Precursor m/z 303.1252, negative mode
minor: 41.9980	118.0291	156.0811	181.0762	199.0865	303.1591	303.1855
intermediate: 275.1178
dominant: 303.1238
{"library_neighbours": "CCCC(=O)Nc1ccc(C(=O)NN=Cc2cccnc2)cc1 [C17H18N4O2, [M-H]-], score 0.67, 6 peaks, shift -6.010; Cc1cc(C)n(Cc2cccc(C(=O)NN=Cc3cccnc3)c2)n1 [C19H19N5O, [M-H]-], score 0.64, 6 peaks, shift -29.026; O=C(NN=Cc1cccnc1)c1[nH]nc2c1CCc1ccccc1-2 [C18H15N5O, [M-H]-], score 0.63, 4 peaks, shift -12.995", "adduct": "[M-H]-", "formula": "C18H16N4O", "smiles": "Cc1ccc2nc(C)c(C(=O)NN=Cc3cccnc3)cc2c1", "instrument": "Orbitrap ID-X", "collision_energy": "NCE 20"}
